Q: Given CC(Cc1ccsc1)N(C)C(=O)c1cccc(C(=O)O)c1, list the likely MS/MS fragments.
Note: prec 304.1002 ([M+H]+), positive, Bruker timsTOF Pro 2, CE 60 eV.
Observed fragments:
strong (>30%): 97.011
medium (5-30%): 121.029 149.024 91.055
weak (<5%): 65.039 93.034 125.042 79.055 81.071 110.019
Collision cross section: 166.9
